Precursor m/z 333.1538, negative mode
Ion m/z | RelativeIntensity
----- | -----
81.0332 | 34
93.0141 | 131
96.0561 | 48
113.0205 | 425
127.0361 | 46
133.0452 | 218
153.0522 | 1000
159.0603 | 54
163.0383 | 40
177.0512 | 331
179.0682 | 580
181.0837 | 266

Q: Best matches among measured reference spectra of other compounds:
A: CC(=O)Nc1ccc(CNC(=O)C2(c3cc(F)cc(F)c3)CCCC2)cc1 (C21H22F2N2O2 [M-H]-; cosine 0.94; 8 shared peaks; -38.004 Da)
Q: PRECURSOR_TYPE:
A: [M-H]-
Q: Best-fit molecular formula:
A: C17H20F2N4O
Q: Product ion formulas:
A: 179.0682 C11H9F2-, 153.0522 C9H7F2-, 113.0205 C6H3F2-
Q: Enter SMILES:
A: CCc1nc(CNC(=O)C2(c3cc(F)cc(F)c3)CCCC2)n[nH]1
Q: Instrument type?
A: Bruker timsTOF Pro 2
Q: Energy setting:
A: 60 eV
Q: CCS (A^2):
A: 183.4
